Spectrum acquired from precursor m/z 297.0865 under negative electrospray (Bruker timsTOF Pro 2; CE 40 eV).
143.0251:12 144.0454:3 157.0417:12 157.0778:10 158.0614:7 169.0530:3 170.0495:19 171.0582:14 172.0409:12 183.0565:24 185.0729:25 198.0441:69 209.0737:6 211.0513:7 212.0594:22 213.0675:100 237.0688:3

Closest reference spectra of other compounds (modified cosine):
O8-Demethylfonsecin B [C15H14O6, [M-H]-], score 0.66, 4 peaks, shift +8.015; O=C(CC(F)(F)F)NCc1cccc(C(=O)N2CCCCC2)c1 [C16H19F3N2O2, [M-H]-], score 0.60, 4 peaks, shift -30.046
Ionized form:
[M-H]-
What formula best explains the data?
C14H13F3N2O2
Annotated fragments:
213.0675 C12H9N2O2-; 212.0594 C12H8N2O2-; 198.0441 C11H6N2O2-; 183.0565 C11H7N2O-; 158.0614 C10H8NO-
What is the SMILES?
Cc1coc(-c2cc(NC(=O)CC(F)(F)F)ccc2C)n1
